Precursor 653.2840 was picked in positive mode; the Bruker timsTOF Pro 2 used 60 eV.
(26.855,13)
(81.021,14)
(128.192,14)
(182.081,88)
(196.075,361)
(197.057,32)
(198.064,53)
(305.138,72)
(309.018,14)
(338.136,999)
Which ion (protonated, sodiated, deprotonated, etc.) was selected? [2M+Na]+
What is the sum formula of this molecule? C18H21NO4
Propose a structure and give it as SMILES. O=C(O)CC1(NC(=O)C2C3Cc4ccccc4C32)CCOCC1
